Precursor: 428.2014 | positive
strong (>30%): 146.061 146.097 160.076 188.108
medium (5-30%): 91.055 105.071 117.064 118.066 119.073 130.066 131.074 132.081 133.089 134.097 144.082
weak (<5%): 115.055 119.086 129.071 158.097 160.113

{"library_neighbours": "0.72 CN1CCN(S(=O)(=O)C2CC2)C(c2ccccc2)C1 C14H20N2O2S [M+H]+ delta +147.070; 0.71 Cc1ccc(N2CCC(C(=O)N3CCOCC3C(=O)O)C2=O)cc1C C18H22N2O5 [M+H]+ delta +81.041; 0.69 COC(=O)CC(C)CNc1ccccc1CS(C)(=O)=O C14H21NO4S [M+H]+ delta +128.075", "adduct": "[M+H]+", "formula": "C23H29N3O3S", "precursor_ion": "C23H30N3O3S+", "smiles": "CC(=O)N1CCC(C)c2ccc(S(=O)(=O)N3CCN(C)CC3c3ccccc3)cc21", "name": "1-{4-methyl-7-[(4-methyl-2-phenylpiperazin-1-yl)sulfonyl]-1,2,3,4-tetrahydroquinolin-1-yl}ethan-1-one", "instrument": "Bruker timsTOF Pro 2", "collision_energy": "60 eV", "ccs": "199.8"}
